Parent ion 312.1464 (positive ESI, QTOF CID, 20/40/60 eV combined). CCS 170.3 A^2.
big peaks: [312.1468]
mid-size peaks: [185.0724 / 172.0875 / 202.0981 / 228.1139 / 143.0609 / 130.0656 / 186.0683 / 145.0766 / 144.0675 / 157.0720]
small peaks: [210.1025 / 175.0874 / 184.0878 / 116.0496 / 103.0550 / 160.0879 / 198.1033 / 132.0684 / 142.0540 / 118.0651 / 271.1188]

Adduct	[M+H]+
Neutral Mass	311.1382
Formula	C16H17N5O2
Fragments	228.1139 C13H14N3O+, 202.0981 C11H12N3O+, 186.0683 C10H8N3O+, 185.0724 C11H9N2O+, 172.0875 C10H10N3+, 145.0766 C9H9N2+, 144.0675 C9H8N2+, 143.0609 C9H7N2+
Smiles	Cc1nnc(C2CC(O)CN2c2ncnc3c(C)cccc23)o1
Name	(3R,5R)-5-(5-methyl-1,3,4-oxadiazol-2-yl)-1-(8-methylquinazolin-4-yl)pyrrolidin-3-ol
